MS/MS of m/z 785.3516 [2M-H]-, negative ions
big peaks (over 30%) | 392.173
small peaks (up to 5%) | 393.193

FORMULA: C21H23N5O3
FRAGMENTS: 392.173 C21H22N5O3-
INSTRUMENT: Bruker timsTOF Pro 2
COLLISION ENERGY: 40 eV
CCS: 267.2
